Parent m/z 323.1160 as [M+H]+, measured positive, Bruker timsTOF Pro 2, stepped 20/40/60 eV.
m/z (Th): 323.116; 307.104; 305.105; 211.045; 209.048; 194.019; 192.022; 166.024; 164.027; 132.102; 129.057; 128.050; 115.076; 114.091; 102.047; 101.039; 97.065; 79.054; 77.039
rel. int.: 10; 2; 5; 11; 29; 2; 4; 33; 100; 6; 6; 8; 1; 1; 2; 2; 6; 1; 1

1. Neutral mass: 322.1084
2. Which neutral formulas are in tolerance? C16H19ClN2O3 (+0.9 ppm), C14H18N4O3S (-3.8 ppm), C14H15F5N2O (-5.4 ppm); 61 CHNOPSFCl formulas within 10 ppm
3. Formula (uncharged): C16H19ClN2O3
4. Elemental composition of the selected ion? C16H20ClN2O3+
5. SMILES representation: O=C(Cc1c[nH]c2ccc(Cl)cc12)NC1(CO)CCOCC1
